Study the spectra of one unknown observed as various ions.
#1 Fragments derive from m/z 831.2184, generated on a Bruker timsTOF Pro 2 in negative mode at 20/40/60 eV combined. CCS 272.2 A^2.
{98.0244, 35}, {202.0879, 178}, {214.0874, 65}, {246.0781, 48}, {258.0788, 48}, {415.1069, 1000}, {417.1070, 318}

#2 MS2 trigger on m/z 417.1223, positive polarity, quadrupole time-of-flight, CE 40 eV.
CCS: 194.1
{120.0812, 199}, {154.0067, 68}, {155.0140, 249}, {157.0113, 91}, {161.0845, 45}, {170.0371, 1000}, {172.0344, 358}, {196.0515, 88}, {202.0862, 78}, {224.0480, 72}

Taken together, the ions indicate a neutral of 416.1128 from 831.2184 as [2M-H]-, 416.1150 from 417.1223 as [M+H]+.
Formula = C21H21ClN2O5
Fragments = from the [M+H]+ precursor, 202.0862 C12H12NO2+; 196.0515 C10H11ClNO+; 170.0371 C8H9ClNO+; 155.0140 C10H3O2+; 120.0812 C8H10N+
Smiles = COc1ccc(Cl)cc1N1CC(C(=O)NC(Cc2ccccc2)C(=O)O)CC1=O
